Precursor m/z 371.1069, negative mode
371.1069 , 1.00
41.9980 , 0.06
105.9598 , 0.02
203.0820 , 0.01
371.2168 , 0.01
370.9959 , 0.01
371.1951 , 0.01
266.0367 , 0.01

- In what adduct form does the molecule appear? [M-H]-
- Formulas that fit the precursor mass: C19H20N2O4S (-0.5 ppm), C23H12N6 (+4.9 ppm), C16H18F6O3 (-4.9 ppm); 69 CHNOPSFCl formulas within 5 ppm
- Identify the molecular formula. C19H20N2O4S
- Label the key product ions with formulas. 41.9980 CNO-
- Key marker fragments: 41.9980 = cyanate
- Molecular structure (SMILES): Cc1ccccc1CS(=O)(=O)NC(=O)CN1CCc2ccccc2C1=O
- MS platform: Orbitrap ID-X
- Energy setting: NCE 20%
